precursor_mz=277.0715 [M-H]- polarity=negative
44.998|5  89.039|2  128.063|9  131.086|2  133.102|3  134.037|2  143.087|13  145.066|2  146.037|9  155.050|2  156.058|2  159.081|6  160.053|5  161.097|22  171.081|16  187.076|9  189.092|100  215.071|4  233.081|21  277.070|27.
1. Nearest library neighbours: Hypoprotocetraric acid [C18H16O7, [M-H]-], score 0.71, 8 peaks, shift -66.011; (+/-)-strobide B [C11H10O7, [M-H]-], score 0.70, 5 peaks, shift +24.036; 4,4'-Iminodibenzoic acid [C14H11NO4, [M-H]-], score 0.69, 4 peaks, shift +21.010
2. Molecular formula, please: C14H14O6
3. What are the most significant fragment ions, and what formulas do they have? 233.081 C13H13O4-; 189.092 C12H13O2-; 161.097 C11H13O-
4. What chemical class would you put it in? Lipids and lipid-like molecules / Prenol lipids
5. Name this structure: beta-Dihydroplumericinic acid
6. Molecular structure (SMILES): CCC1C(=O)OC23C=CC4C(C(=O)O)=COC(OC12)C43
7. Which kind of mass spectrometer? Orbitrap ID-X
8. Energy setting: stepped or merged NCE 20/30/60
